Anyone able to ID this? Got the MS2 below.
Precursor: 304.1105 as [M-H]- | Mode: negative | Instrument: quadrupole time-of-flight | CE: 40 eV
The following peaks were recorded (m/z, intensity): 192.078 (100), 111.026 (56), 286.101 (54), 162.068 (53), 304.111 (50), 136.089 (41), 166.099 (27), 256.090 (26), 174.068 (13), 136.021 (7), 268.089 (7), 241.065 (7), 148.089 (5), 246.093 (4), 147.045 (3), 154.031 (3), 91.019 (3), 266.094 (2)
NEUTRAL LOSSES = H2O (water) to 286.101
FORMULA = C15H16FN3O3
SMILES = O=C(Nc1cc(C2CCOCC2)[nH]n1)c1cc(F)ccc1O
NAME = 5-fluoro-2-hydroxy-N-[5-(oxan-4-yl)-1H-pyrazol-3-yl]benzamide
